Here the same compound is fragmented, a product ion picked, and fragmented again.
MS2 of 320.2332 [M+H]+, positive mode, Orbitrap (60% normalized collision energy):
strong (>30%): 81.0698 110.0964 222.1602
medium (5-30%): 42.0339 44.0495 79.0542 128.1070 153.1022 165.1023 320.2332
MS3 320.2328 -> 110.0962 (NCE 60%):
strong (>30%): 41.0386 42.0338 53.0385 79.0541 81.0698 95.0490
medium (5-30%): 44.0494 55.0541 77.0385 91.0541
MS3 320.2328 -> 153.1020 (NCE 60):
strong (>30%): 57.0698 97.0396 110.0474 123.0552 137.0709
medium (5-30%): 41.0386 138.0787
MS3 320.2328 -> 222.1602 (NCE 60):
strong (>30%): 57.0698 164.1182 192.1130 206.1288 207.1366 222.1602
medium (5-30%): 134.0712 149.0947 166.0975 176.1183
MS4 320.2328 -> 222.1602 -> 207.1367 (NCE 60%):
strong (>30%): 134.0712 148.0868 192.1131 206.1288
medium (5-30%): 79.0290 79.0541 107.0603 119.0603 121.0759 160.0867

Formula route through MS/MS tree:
C18H30N3O2+ -(C11H18N2O2)-> C7H12N+
C18H30N3O2+ -(C10H17NO)-> C8H13N2O+
C18H30N3O2+ -(C6H10O)-> C12H20N3O+ -(CH3)-> C11H17N3O+
Q: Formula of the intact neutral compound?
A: C18H29N3O2
Q: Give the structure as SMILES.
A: CC(C)(C)c1ccc(=O)n(CC2CN(C3CCCCC3O)C2)n1
